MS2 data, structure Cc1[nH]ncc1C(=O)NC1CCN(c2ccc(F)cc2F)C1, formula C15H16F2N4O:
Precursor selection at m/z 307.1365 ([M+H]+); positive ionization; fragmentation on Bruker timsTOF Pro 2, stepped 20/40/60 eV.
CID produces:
307.1377	44 = C15H17F2N4O+
199.1050	21 = C10H13F2N2+
182.0786	17 = C10H10F2N+
142.0476	3 = C7H6F2N+
140.0317	7 = C7H4F2N+
109.0406	100 = C5H5N2O+
82.0300	2 = C4H4NO+
Ion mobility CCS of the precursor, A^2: 169.5
